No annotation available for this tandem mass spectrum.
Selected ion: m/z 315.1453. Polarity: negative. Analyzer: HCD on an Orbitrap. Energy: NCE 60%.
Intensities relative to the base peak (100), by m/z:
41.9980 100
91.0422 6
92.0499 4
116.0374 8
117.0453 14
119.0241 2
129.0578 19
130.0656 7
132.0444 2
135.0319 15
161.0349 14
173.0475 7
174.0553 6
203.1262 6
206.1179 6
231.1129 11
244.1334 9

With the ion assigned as [M-H]-, the free molecule has mass 315.1453 + 1.0073 = 316.1526.
5 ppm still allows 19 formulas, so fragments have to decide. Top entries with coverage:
C10H21N8O2P +0.2 ppm, 92%
C9H17FN10O2 +1.8 ppm, 94%
C16H20N4O3 -3.0 ppm, 98%
The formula C16H20N4O3 best accounts for the observed fragments, at -3.0 ppm and RDBE 9.
Annotated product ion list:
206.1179 C12H16NO2-, loss of C4H3N3O
174.0553 C10H8NO2-, loss of C6H11N3O
130.0656 C9H8N-, loss of C7H11N3O3
129.0578 C9H7N-, loss of C7H12N3O3
92.0499 C6H6N-, loss of C10H13N3O3
91.0422 C6H5N-, loss of C10H14N3O3
41.9980 CNO-, loss of C15H19N3O2; cyanate
Identified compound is pentyl 4-[(6-methyl-3-oxo-2,3-dihydro-1,2,4-triazin-5-yl)amino]benzoate; C16H20N4O3; CCCCCOC(=O)c1ccc(Nc2nc(=O)[nH]nc2C)cc1
